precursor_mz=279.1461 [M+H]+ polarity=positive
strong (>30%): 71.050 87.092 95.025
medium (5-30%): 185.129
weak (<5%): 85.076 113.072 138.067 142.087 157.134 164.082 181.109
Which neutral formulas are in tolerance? C11H23N2O4P (-2.6 ppm), C13H18N4O3 (+3.4 ppm), C13H26O2S2 (+5.0 ppm), C13H18F4N2 (-6.4 ppm), C13H21ClF2N2 (+9.7 ppm); 14 CHNOPSFCl formulas within 10 ppm
Molecular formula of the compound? C13H18N4O3
Structural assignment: O=C(c1cn[nH]c1)N1CCN(C(=O)C2CCCO2)CC1
Annotated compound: 1-(oxolane-2-carbonyl)-4-(1H-pyrazole-4-carbonyl)piperazine
MS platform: Bruker timsTOF Pro 2
Which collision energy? 40 eV
CCS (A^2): 166.5
